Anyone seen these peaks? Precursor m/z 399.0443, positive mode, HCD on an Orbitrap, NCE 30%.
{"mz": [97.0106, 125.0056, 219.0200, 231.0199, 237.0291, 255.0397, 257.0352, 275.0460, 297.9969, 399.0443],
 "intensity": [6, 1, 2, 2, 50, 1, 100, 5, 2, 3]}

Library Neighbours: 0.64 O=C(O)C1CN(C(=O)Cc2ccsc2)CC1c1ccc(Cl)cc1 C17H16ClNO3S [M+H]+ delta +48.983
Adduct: [M+H]+
Candidate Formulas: C17H13F3N2O2S2 (-0.1 ppm), C13H17Cl2FN4O3S (-3.1 ppm), C10H10F3N6O6P (+4.7 ppm), C21H13Cl2FN2O (-4.7 ppm), C16H11N6O3PS (+4.8 ppm); 130 CHNOPSFCl formulas within 5 ppm
Formula: C17H13F3N2O2S2
Precursor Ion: C17H14F3N2O2S2+
Groups: ester, benzene ring, thiophene, thiazole, trifluoromethyl
Smiles: O=C(Cc1cccs1)OC1CN(c2nc3c(C(F)(F)F)cccc3s2)C1
